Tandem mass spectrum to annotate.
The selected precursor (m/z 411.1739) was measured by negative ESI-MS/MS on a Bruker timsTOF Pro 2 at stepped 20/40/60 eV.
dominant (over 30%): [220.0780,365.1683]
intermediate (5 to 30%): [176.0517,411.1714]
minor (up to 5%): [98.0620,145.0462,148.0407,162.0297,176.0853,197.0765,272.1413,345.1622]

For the [M+HCOO]- case the neutral comes to 411.1739 - 44.9982 = 366.1757 Da.
Of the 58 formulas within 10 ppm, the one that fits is C19H24F2N2O3 (+0.5 ppm, RDBE 8).
Product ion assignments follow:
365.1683 C19H23F2N2O3-, loss of formic acid from the adduct (CH2O2)
345.1622 C19H22FN2O3-, loss of CH3FO2
220.0780 C12H11FNO2-, loss of C8H14FNO3
176.0517 C10H7FNO-, loss of C10H18FNO4
145.0462 C10H6F-, loss of C10H19FN2O5
Final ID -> CNC(=O)C1CCN(C(=O)C2(c3ccc(F)cc3F)CCOCC2)CC1 | C19H24F2N2O3
